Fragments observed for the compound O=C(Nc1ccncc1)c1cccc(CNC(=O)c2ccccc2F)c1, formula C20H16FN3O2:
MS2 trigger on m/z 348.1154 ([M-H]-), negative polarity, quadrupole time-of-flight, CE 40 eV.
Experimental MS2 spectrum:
75.025 9
95.031 26
119.026 15
132.046 15
138.036 3
197.073 39
224.083 34
252.078 100
Ion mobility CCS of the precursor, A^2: 192.9
